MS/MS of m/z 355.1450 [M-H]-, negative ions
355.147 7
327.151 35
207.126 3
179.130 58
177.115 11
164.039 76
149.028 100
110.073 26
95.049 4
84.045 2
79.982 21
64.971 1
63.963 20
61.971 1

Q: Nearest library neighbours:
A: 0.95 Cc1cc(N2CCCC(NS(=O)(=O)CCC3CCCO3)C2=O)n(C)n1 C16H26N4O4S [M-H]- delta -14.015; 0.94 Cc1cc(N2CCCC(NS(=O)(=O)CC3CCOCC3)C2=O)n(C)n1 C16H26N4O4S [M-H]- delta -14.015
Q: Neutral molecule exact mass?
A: 356.1518
Q: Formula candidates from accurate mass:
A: C15H24N4O4S (+1.3 ppm), C13H26F2N4OS2 (+1.9 ppm), C20H21FN2O3 (-3.8 ppm), C15H29FO4S2 (+8.8 ppm), C18H26ClFN2S (+9.4 ppm); 66 CHNOPSFCl formulas within 10 ppm
Q: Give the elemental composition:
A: C15H24N4O4S
Q: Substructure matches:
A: lactam; sulfonamide; pyrazole
Q: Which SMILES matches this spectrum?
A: C1CCN(c2cc(C)nn2C)C(=O)C1NS(=O)(=O)C1CCOCC1
Q: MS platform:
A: Bruker timsTOF Pro 2
Q: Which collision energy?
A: 40 eV
Q: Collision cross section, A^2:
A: 185.1
